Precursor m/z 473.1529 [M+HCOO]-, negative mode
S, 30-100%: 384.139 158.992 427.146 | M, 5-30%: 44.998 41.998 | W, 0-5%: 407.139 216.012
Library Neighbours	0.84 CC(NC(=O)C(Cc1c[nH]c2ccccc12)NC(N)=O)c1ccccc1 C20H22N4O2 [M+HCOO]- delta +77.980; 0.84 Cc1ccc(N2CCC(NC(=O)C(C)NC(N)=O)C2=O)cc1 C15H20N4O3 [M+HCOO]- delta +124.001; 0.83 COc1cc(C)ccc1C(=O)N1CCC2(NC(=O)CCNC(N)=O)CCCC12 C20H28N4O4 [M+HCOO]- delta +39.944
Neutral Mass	428.1530
Candidate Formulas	C15H24ClF3N6O3 (-0.8 ppm), C19H29N2O5PS (+2.8 ppm), C18H25FN4O5S (+4.0 ppm), C20H30Cl2N4S (-5.0 ppm); 104 CHNOPSFCl formulas within 5 ppm
Formula	C18H25FN4O5S
Rdbe	8
Smiles	NC(=O)N1CCCC(CNC(=O)C2CC(O)CN2S(=O)(=O)c2ccc(F)cc2)C1
Instrument	Orbitrap ID-X
Collision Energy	NCE 20%
